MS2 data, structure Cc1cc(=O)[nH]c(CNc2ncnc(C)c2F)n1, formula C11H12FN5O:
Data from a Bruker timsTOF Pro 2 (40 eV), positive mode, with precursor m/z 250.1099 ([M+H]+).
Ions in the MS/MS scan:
84.0458	7
111.0356	3	C5H4FN2+
111.0565	5	C5H7N2O+
113.0519	8	C5H6FN2+
128.0636	4	C5H7FN3+
140.0629	100	C6H7FN3+
147.0670	3
165.0780	4
167.0735	7
186.0691	3
213.0783	3	C11H9N4O+
215.0805	3	C10H9N5O+
229.0965	3	C11H11N5O+
230.1048	6	C11H12N5O+
233.0850	6	C11H10FN4O+
250.1107	3	C11H13FN5O+
